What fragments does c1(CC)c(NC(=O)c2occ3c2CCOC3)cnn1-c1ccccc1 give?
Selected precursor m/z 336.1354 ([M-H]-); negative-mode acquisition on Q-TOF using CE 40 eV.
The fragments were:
intense: m/z 236.120 [C15H14N3-]; 306.126
moderate: m/z 93.035 [C6H5O-]; 121.028 [C7H5O2-]; 169.040 [C10H5N2O-]; 278.132
faint: m/z 116.049; 123.043 [C7H7O2-]; 123.046; 157.077 [C10H9N2-]; 185.070 [C11H9N2O-]; 226.059 [C12H8N3O2-]
Ion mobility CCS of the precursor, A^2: 187.9
